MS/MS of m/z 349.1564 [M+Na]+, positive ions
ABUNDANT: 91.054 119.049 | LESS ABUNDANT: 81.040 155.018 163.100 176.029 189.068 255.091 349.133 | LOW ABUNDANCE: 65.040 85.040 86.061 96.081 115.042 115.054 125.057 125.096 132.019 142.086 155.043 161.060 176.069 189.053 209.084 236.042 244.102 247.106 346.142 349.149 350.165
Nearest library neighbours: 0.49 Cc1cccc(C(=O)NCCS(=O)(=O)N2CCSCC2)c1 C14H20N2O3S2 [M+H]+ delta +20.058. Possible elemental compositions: C24H22O (+0.3 ppm), C13H27FN2O4S (-1.2 ppm), C16H26N2O3S (+2.3 ppm), C14H28FO5P (+4.1 ppm), C18H24F2O3 (-6.7 ppm); 38 CHNOPSFCl formulas within 10 ppm. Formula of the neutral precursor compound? C16H26N2O3S. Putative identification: 1-{[(3,5-dimethylpiperidin-1-yl)sulfonyl]amino}-3-phenylpropan-2-ol. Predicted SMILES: CC1CC(C)CN(S(=O)(=O)NCC(O)Cc2ccccc2)C1. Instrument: Bruker timsTOF Pro 2. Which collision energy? 40 eV. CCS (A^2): 181.2.
